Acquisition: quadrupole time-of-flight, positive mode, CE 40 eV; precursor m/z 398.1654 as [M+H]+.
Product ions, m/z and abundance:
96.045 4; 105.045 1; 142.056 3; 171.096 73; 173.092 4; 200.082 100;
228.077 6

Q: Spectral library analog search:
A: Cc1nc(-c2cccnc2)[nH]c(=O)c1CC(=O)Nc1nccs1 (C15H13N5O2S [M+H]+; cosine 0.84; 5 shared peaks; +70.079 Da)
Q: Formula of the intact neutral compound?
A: C20H23N5O2S
Q: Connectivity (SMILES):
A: N(C(=O)Cc1c(C)nc(-c2cccnc2)[nH]c1=O)c1nc(CCC)c(CC)s1
Q: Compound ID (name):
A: N-(5-ethyl-4-propyl-1,3-thiazol-2-yl)-2-[4-methyl-6-oxo-2-(pyridin-3-yl)-1,6-dihydropyrimidin-5-yl]acetamide
